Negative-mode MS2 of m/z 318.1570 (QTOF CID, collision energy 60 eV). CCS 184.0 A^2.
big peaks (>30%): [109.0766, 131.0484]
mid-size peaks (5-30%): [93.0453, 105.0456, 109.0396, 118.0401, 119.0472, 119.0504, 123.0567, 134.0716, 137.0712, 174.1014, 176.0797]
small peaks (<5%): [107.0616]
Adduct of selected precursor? [M-H]-. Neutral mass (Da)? 319.1644. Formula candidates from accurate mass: C15H21N5O3 (-0.5 ppm), C13H26N3O4P (-5.7 ppm), C11H25N7S2 (+9.4 ppm); 20 CHNOPSFCl formulas within 10 ppm. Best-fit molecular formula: C15H21N5O3. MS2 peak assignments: 137.0712 C7H9N2O-, 123.0567 C6H7N2O-, 109.0766 C6H9N2-. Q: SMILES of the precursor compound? COC1CC(c2nc(C)no2)N(C(=O)c2cc(C(C)C)[nH]n2)C1. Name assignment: 5-[(2R,4R)-4-methoxy-1-[5-(propan-2-yl)-1H-pyrazole-3-carbonyl]pyrrolidin-2-yl]-3-methyl-1,2,4-oxadiazole.
